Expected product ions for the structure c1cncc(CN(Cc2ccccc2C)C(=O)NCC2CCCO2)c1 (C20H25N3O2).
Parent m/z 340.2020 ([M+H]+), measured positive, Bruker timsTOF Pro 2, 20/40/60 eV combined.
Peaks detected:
| m/z | rel. int. | ion |
|---|---|---|
| 105.070 | 100 | C8H9+ |
| 340.202 | 54 | C20H26N3O2+ |
| 239.118 | 22 | C15H15N2O+ |
| 103.055 | 6 | C8H7+ |
| 77.039 | 6 | C6H5+ |
| 206.155 | 5 |  |
| 79.055 | 5 | C6H7+ |
Ion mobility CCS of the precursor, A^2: 186.0
